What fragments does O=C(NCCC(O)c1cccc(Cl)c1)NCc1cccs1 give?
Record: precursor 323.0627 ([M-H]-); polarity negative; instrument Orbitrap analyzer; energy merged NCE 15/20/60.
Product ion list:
41.003 8 (C2HO-)
41.998 23 (CNO-)
43.018 8 (C2H3O-)
44.014 22 (CH2NO-)
55.018 13 (C3H3O-)
72.045 25 (C3H6NO-)
82.996 6 (C4H3S-)
112.022 5 (C5H6NS-)
153.011 40 (C8H6ClO-)
155.028 14 (C6H7N2OS-)
184.053 100 (C9H11ClNO-)
210.032 23 (C10H9ClNO2-)
323.062 49 (C15H16ClN2O2S-)
